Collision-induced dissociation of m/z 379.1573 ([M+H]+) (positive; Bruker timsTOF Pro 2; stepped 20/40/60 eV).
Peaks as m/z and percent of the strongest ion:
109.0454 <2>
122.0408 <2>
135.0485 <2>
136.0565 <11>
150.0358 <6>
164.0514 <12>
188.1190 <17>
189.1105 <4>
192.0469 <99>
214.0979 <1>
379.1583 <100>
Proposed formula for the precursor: C21H20FN4O2+
Note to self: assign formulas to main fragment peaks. 192.0469 C10H7FNO2+, 164.0514 C9H7FNO+, 136.0565 C8H7FN+
Mass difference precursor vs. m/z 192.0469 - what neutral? C11H13N3
Suggest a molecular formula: C21H19FN4O2
Structure, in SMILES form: Cc1ccccc1-c1cc(NC(=O)c2cc3c(cc2F)NC(=O)CC3)n(C)n1
Which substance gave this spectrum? 7-fluoro-N-[1-methyl-3-(2-methylphenyl)-1H-pyrazol-5-yl]-2-oxo-1,2,3,4-tetrahydroquinoline-6-carboxamide
